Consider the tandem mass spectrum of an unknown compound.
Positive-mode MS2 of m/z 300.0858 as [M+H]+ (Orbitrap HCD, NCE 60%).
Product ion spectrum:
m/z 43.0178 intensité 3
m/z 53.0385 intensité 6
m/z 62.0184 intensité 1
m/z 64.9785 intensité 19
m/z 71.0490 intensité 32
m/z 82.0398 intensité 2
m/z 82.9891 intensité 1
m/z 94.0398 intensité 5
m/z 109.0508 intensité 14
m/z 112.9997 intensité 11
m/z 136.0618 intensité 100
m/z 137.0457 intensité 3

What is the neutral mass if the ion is [M+H]+? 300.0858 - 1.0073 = 299.0785 Da.
19 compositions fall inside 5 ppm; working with C10H14N5O4P (+0.6 ppm; RDBE 7).
Key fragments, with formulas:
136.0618 C5H6N5+, loss of C5H9O4P
112.9997 CH6O4P+, loss of C9H9N5
71.0490 C4H7O+, loss of C6H8N5O3P
64.9785 H2O2P+, loss of C10H13N5O2
53.0385 C4H5+, loss of C6H10N5O4P
Matched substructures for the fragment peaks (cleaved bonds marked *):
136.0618 *n1cnc2cnc(N)nc21
112.9997 *OCP(=O)(O)O
53.0385 *CC1(*)CC1
Pretty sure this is Besifovir, C10H14N5O4P, SMILES Nc1ncc2ncn(CC3(OCP(=O)(O)O)CC3)c2n1.
Assigned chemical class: Organoheterocyclic compounds > Imidazopyrimidines > Purines and purine derivatives
